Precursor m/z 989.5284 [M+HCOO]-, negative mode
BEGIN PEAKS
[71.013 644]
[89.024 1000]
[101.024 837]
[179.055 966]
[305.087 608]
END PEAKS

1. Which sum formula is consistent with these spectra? C48H80O18
2. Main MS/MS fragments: 179.055 C6H11O6-, 101.024 C4H5O3-, 89.024 C3H5O3-, 71.013 C3H3O2-
3. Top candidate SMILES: CC1OC(OC2C(COC3OC(CO)C(O)C(O)C3O)OC(OC3CCC4(C)C(CCC5(C)C4CC=C4C6CC(C)(C)CCC6(CO)C(O)CC45C)C3(C)CO)C(O)C2O)C(O)C(O)C1O
4. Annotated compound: Nepasaikosaponin k
5. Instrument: Orbitrap ID-X
6. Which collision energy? NCE 30
